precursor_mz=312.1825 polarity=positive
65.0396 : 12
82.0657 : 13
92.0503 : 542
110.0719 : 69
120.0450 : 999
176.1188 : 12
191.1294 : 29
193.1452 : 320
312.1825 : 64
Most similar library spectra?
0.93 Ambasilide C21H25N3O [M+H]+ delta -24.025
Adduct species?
[M+H]+
Which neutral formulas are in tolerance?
C17H21N5O (+2.0 ppm), C17H29NS2 (+3.5 ppm), C13H29NO5S (-4.6 ppm), C14H27F2NO2S (+7.0 ppm), C14H25N5OS (-8.9 ppm); 21 CHNOPSFCl formulas within 10 ppm
What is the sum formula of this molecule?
C17H21N5O
Which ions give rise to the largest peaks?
193.1452 C10H17N4+; 120.0450 C7H6NO+; 110.0719 C5H8N3+; 92.0503 C6H6N+
Unsaturation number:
10
Which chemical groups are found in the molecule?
amide; pyridine; piperidine
Compound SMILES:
Cc1ccncc1C(=O)N1CCC(c2nnc3n2CCC3)CC1
MS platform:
Bruker timsTOF Pro 2
Energy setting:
40 eV
CCS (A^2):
174.4
